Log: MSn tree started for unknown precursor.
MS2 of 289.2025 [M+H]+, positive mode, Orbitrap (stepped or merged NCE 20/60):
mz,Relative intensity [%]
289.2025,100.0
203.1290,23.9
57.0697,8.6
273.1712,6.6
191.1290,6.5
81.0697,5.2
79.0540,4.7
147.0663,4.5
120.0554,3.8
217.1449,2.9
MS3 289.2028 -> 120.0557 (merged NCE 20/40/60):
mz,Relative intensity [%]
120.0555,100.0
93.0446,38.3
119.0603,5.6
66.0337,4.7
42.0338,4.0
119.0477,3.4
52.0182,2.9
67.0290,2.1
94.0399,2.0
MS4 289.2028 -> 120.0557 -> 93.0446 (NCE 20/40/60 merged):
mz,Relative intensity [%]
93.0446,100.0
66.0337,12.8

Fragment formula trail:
C16H25N4O+ -(C10H19NO)-> C6H6N3+ -(CHN)-> C5H5N2+
- So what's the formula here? C16H24N4O
- Structure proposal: c12cc(C(C)(C)C)nn1ccnc2N1CCC(CO)CC1
